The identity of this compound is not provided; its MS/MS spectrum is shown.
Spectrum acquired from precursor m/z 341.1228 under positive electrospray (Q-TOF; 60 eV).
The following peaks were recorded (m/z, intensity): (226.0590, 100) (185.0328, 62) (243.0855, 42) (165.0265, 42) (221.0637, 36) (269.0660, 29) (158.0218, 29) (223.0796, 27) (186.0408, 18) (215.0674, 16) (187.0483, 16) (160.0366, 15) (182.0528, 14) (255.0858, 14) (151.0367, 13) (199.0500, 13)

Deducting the [M+H]+ adduct from the precursor gives 341.1228 - 1.0073 = 340.1155 Da.
Candidate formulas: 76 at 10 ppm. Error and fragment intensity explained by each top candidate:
C11H17N8O3P -1.8 ppm, 100%
C15H15F3N4O2 +2.4 ppm, 100%
C13H12N10O2 +3.1 ppm, 100%
No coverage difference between C15H15F3N4O2 and C13H12N10O2 was observed; formula = C15H15F3N4O2 (+2.4 ppm, RDBE 9).
Observed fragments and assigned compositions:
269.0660 C11H8F3N4O+, loss of C4H8O
255.0858 C11H10F3N4+, loss of C4H6O2
243.0855 C10H10F3N4+, loss of C5H6O2
226.0590 C10H7F3N3+, loss of C5H9NO2
221.0637 C10H7F2N4+, loss of C5H9FO2
160.0366 C7H5F3N+, loss of C8H11N3O2
158.0218 C7H3F3N+, loss of C8H13N3O2
For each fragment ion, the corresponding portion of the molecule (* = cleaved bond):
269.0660 *C(=O)Nc1cc(-c2n[nH]c(C)n2)cc(C(F)(F)F)c1
243.0855 *Nc1cc(-c2n[nH]c(C)n2)cc(C(F)(F)F)c1
226.0590 *c1cc(-c2n[nH]c(C)n2)cc(C(F)(F)F)c1
160.0366 *Nc1cc(*)cc(C(F)(F)F)c1
Structure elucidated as Cc1nc(-c2cc(NC(=O)C3CCOC3)cc(C(F)(F)F)c2)n[nH]1; its formula is C15H15F3N4O2.
